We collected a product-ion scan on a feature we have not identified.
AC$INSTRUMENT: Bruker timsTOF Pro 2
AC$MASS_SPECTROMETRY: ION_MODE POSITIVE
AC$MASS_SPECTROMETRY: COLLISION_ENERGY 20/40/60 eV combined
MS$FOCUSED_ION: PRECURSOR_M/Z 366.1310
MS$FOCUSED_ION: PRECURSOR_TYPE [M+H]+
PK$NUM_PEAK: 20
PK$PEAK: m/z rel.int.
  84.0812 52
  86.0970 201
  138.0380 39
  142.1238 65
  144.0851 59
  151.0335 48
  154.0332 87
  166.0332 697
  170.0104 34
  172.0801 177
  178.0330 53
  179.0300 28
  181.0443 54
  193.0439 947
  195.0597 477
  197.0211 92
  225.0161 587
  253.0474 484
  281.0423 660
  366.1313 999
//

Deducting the [M+H]+ adduct from the precursor gives 366.1310 - 1.0073 = 365.1237 Da.
100 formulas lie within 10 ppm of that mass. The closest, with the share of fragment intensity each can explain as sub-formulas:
C17H23N3O2S2 +1.5 ppm, 100%
C13H19F3N5O2P +2.4 ppm, 97%
C16H25ClFNO3S +2.6 ppm, 98%
C15H25FNO4PS +3.1 ppm, 99%
We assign C17H23N3O2S2, which fits the MS/MS peaks best (+1.5 ppm; RDBE = 8).
The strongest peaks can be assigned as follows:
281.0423 C12H13N2O2S2+, loss of piperidine (C5H11N)
253.0474 C11H13N2OS2+, loss of C6H11NO
225.0161 C9H9N2OS2+, loss of C8H15NO
197.0211 C8H9N2S2+, loss of C9H15NO2
195.0597 C9H11N2OS+, loss of C8H13NOS
193.0439 C9H9N2OS+, loss of C8H15NOS
172.0801 C8H14NOS+, loss of C9H10N2OS
154.0332 C7H8NOS+, loss of C10H16N2OS
86.0970 C5H12N+, loss of C12H12N2O2S2
Substructures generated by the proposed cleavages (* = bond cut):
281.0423 *C(=O)C(C)SCc1nc2sc(C)c(C)c2c(=O)[nH]1
253.0474 *C(C)SCc1nc2sc(C)c(C)c2c(=O)[nH]1
225.0161 *SCc1nc2sc(C)c(C)c2c(=O)[nH]1
195.0597 *Cc1nc2sc(C)c(C)c2c(=O)[nH]1
In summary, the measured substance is C1CCCCN1C(=O)C(C)SCc1nc2sc(C)c(C)c2c(=O)[nH]1, of composition C17H23N3O2S2.
